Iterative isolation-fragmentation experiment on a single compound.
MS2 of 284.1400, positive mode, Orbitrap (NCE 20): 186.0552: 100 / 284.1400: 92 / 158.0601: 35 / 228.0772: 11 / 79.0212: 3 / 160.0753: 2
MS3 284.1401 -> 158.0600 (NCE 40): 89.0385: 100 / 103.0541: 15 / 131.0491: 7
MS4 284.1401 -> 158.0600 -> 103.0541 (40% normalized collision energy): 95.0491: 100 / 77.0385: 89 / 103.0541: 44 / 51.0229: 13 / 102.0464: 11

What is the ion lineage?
C16H18N3O2+ -(C6H10N2O)-> C10H8NO+ -(C2HNO)-> C8H7+
Adduct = [M+H]+
Formula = C16H17N3O2
Smiles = CC(C)Cc1noc(-c2cc3ccccc3c(=O)n2C)n1
